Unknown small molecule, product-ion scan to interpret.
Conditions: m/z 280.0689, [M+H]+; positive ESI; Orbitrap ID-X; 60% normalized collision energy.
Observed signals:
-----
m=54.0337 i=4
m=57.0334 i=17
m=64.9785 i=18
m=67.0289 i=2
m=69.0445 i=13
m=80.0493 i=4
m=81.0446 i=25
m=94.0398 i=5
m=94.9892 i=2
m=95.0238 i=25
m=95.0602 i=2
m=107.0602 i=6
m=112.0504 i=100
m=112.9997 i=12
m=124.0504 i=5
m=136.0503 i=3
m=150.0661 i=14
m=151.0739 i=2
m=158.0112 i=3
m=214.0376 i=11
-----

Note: [M+H]+ assumed; M = 280.0689 - 1.0073 = 279.0616 Da.
Filtering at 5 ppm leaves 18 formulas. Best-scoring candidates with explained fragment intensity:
C8H14N3O6P -1.4 ppm, 100%
C9H14ClN3O5 -2.1 ppm, 90%
C10H15ClFN3OS +2.8 ppm, 91%
C9H15FN3O2PS +3.4 ppm, 91%
C10H9N5O5 +4.5 ppm, 84%
A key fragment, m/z 112.9997, matches CH6O4P+ derived from C8H14N3O6P and has no counterpart in C10H15ClFN3OS.
Since C8H14N3O6P explains more fragment intensity than any rival, it was chosen (-1.4 ppm, RDBE 4).
Fragment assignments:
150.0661 C7H8N3O+, loss of CH7O5P
112.0504 C4H6N3O+, loss of C4H9O5P
95.0238 C4H3N2O+, loss of C4H12NO5P
81.0446 C4H5N2+, loss of C4H10NO6P
69.0445 C3H5N2+, loss of C5H10NO6P
64.9785 H2O2P+, loss of C8H13N3O4
57.0334 C3H5O+, loss of C5H10N3O5P
Annotated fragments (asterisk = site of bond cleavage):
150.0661 *CC(*)Cn1ccc(N)nc1=O
112.0504 *n1ccc(N)nc1=O
95.0238 *c1ccn(*)c(=O)n1
57.0334 *CC(*)CO
Chemical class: Organoheterocyclic compounds > Diazines > Pyrimidines and pyrimidine derivatives
Pretty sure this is Cidofovir, C8H14N3O6P, SMILES Nc1ccn(CC(CO)OCP(=O)(O)O)c(=O)n1.
